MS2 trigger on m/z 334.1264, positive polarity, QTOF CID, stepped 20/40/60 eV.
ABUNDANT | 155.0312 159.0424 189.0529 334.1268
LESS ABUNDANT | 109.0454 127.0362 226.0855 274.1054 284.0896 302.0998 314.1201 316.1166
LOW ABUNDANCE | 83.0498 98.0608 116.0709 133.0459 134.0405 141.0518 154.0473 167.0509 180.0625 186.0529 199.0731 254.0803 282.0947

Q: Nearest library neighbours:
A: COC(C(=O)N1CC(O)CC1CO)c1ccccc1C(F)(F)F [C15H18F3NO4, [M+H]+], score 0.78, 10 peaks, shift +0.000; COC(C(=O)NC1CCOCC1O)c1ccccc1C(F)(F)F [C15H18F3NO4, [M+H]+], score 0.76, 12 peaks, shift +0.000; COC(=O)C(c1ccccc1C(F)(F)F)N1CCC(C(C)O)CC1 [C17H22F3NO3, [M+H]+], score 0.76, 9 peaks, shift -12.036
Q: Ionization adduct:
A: [M+H]+
Q: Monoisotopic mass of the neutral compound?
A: 333.1188
Q: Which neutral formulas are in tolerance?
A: C11H24ClNO8 (+0.2 ppm), C15H18F3NO4 (+1.0 ppm), C16H14F3N5 (-3.0 ppm); 62 CHNOPSFCl formulas within 10 ppm
Q: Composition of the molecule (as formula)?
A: C15H18F3NO4
Q: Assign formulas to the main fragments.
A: 274.1054 C13H15F3NO2+; 189.0529 C9H8F3O+; 159.0424 C8H6F3+
Q: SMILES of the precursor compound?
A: COC(C(=O)NC1COCCC1O)c1ccccc1C(F)(F)F
